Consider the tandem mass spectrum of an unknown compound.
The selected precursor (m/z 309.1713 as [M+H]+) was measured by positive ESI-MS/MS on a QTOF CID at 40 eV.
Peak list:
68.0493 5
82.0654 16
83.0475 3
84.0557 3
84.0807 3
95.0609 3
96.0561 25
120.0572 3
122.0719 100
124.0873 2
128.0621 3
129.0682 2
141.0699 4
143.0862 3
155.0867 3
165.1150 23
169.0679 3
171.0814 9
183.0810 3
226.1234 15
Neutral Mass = 308.1637
Precursor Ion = C18H21N4O+
Fragments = 165.1150 C8H13N4+; 122.0719 C6H8N3+; 96.0561 C4H6N3+
Formula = C18H20N4O
Rdbe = 11
Groups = secondary amine, benzene ring
Name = N-[2-(naphthalen-2-yloxy)ethyl]-5H,6H,7H,8H-[1,2,4]triazolo[1,5-a]pyridin-6-amine
Smiles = c1(OCCNC2CCc3ncnn3C2)ccc2ccccc2c1
